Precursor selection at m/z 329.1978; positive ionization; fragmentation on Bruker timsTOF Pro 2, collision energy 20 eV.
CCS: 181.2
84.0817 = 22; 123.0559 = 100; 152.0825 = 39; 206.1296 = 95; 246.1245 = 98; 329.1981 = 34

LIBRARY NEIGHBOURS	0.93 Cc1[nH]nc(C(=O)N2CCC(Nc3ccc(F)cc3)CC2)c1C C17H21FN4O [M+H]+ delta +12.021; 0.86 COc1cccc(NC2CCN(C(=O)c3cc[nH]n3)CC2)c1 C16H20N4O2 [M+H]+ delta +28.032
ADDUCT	[M+H]+
NEUTRAL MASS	328.1899
CANDIDATE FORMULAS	C11H24N10S (-0.3 ppm), C18H24N4O2 (+1.8 ppm), C17H28O6 (+5.9 ppm); 29 CHNOPSFCl formulas within 10 ppm
FORMULA	C18H24N4O2
PRECURSOR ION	C18H25N4O2+
FRAGMENTS	206.1296 C11H16N3O+; 152.0825 C7H10N3O+; 123.0559 C6H7N2O+; 84.0817 C5H10N+
DIAGNOSTIC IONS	84.0817 = tetrahydropyridinium (piperidine type)
SMILES	COc1cccc(NC2CCN(C(=O)c3n[nH]c(C)c3C)CC2)c1
